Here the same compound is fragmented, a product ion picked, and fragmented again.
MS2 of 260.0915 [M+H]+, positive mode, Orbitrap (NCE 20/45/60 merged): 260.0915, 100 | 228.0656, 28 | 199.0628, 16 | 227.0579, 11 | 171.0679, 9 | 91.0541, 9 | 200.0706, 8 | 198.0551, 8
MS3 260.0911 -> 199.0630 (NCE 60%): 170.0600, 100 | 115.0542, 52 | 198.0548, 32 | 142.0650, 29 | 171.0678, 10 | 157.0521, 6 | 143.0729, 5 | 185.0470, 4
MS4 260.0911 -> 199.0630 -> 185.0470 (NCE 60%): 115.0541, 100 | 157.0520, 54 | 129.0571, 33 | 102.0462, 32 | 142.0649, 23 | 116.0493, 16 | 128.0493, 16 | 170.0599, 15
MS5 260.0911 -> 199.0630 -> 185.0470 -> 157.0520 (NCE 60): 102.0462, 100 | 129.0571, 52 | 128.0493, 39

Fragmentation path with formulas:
C14H14NO4+ -(C2H5O2)-> C12H9NO2+ -(CH2)-> C11H7NO2+ -(CO)-> C10H7NO+
FORMULA: C14H13NO4
SMILES: COc1ccc(C)cc1-n1cc(C(=O)O)ccc1=O
